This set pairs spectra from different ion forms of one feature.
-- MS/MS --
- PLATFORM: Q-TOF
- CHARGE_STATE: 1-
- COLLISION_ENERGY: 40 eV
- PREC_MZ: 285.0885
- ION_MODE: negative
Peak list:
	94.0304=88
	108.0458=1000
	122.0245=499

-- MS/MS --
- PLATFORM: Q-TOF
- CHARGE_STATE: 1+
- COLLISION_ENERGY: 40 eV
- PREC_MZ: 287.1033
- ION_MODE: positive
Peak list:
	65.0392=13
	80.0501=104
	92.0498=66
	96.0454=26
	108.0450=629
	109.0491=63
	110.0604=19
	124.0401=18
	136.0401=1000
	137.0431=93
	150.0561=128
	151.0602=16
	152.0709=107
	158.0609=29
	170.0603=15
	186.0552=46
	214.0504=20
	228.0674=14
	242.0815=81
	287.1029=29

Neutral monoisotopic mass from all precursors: 286.0958 from 285.0885 as [M-H]-, 286.0960 from 287.1033 as [M+H]+.
State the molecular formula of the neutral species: C15H14N2O4. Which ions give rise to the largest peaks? from the [M-H]- precursor, 122.0245 C6H4NO2-, 108.0458 C6H6NO-, 94.0304 C5H4NO-. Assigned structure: Cc1cc(=O)[nH]cc1C(=O)Nc1ccc2c(c1)OCCO2.
